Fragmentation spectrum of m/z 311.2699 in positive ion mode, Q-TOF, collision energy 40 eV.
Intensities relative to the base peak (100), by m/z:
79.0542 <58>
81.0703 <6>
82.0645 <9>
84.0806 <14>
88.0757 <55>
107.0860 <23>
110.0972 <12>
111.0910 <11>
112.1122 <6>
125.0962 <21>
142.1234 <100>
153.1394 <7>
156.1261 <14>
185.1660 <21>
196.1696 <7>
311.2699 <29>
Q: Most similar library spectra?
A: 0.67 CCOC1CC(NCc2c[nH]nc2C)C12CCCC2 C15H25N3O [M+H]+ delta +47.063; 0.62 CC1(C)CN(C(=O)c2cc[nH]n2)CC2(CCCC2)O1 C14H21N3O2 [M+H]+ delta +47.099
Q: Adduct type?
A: [M+H]+
Q: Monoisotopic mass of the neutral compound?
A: 310.2620
Q: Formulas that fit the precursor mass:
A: C18H34N2O2 (+1.9 ppm), C11H31FN8O (+6.9 ppm), C13H32F2N6 (-9.8 ppm), C16H33F3N2 (+9.8 ppm)
Q: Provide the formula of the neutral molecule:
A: C18H34N2O2
Q: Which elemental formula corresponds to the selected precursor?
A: C18H35N2O2+
Q: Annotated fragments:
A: 185.1660 C10H21N2O+; 156.1261 C8H16N2O+; 142.1234 C8H16NO+; 125.0962 C8H13O+; 107.0860 C8H11+; 88.0757 C4H10NO+; 84.0806 C5H10N+; 79.0542 C6H7+
Q: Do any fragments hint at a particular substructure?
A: 84.0806 = tetrahydropyridinium (piperidine type)
Q: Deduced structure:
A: CCOC1CC(NC2CCN(CCOC)CC2)C12CCCC2
